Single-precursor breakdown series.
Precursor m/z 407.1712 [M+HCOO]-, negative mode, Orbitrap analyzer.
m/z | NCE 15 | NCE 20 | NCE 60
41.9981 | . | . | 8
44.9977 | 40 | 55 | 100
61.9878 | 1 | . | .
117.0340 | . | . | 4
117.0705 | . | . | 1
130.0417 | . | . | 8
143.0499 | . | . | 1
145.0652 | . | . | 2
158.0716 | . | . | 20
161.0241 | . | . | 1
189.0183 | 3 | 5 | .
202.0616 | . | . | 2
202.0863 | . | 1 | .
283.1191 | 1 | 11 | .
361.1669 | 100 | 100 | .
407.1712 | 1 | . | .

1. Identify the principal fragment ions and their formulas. 361.1669 C21H21N4O2-, 283.1191 C15H15N4O2-, 158.0716 C9H8N3-
2. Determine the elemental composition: C21H22N4O2
3. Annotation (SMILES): Cn1cc(C(=O)NCC2(C(O)c3ccccc3)CC2)c(-c2cccnc2)n1
